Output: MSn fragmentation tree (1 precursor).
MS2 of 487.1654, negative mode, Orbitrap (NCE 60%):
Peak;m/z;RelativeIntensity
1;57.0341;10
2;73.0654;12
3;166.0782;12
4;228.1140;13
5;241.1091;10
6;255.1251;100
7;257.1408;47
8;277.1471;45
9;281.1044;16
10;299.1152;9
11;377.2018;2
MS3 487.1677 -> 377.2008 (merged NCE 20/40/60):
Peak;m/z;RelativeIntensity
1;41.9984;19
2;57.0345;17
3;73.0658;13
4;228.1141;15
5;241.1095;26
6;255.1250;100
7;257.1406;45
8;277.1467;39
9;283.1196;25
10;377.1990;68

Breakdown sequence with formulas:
C20H28FN4O7S- -(CH2O4S)-> C19H26FN4O3-
ADDUCT: [M+HCOO]-
FORMULA: C19H27FN4O5S
SMILES: CN1c2cc(F)c(NC(=O)C3CCCN(C(=O)OC(C)(C)C)C3)cc2N(C)S1(=O)=O
